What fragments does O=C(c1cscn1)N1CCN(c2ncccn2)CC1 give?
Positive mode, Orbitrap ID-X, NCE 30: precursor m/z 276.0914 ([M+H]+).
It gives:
(111.9852, 98) | (122.0712, 187) | (129.9957, 403) | (155.0273, 999) | (163.0979, 48) | (181.0432, 34) | (233.0493, 72) | (258.0809, 25) | (276.0916, 281)
